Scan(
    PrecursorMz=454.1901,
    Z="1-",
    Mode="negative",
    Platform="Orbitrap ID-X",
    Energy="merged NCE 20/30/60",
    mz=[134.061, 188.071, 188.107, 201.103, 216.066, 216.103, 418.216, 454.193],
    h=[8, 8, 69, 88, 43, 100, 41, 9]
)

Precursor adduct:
[M+Cl]-
State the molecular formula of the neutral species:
C25H29N3O3
Determine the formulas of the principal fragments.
216.103 C13H14NO2-; 216.066 C12H10NO3-; 201.103 C12H13N2O-; 188.071 C11H10NO2-; 134.061 C8H8NO-
Which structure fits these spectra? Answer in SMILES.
CC(C)c1ccc(NC(=O)C2CC(=O)N(c3cccc(NC(=O)C4CCC4)c3)C2)cc1
What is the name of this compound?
1-(3-CYCLOBUTANEAMIDOPHENYL)-5-OXO-N-[4-(PROPAN-2-YL)PHENYL]PYRROLIDINE-3-CARBOXAMIDE
